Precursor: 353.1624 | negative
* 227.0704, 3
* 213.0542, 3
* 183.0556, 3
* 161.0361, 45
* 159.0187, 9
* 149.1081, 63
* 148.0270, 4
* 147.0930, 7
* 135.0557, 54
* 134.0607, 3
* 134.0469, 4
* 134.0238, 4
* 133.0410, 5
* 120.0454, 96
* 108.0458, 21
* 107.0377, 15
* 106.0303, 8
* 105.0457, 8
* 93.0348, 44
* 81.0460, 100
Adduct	[M-H]-
Candidate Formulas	C14H25F3N4OS (-1.2 ppm), C19H22N4O3 (+1.4 ppm), C11H26N6O5S (+3.2 ppm), C16H32ClO4P (-8.5 ppm), C11H23FN6O6 (+9.5 ppm); 54 CHNOPSFCl formulas within 10 ppm
Formula	C19H22N4O3
Fragments	161.0361 C8H5N2O2-; 159.0187 C8H3N2O2-; 149.1081 C9H13N2-; 135.0557 C7H7N2O-; 120.0454 C7H6NO-; 108.0458 C6H6NO-; 93.0348 C6H5O-; 81.0460 C4H5N2-
Groups	amide; lactam; benzene ring; pyrazole
Smiles	Cc1c(C(=O)Nc2ccc3c(c2)N(C)C(=O)CO3)cnn1C1CCCC1
Instrument	Bruker timsTOF Pro 2
Collision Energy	60 eV
Ccs	196.5
